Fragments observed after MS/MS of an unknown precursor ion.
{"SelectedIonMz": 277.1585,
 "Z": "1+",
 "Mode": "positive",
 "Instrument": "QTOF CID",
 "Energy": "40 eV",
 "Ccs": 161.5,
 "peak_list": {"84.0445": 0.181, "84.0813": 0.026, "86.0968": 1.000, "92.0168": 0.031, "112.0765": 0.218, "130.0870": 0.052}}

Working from [M+H]+: M = 277.1585 - 1.0073 = 276.1512 Da.
Tolerance 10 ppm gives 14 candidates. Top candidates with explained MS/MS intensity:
C10H18F2N6O +0.8 ppm, 97%
C12H24N2O3S +1.7 ppm, 100%
C13H17FN6 +4.9 ppm, 80%
C10H21FN6S -7.3 ppm, 82%
C12H21FN2O4 +9.7 ppm, 98%
Evidence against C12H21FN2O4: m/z 92.0168 is matched only by C2H6NOS+ from C12H24N2O3S.
Formula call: C12H24N2O3S | +1.7 ppm | RDBE 2
Assigned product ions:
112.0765 C6H10NO+, loss of C6H15NO2S
92.0168 C2H6NOS+, loss of C10H19NO2
86.0968 C5H12N+, loss of C7H13NO3S
84.0445 C4H6NO+, loss of C8H19NO2S
Substructure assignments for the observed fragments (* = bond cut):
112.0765 *C(=O)N(CC)C1CC1
86.0968 *N(CC)C1CC1
84.0445 *C(=O)N(*)C1CC1
Structure: CCN(C(=O)NCCS(=O)(=O)C(C)(C)C)C1CC1 (C12H24N2O3S).
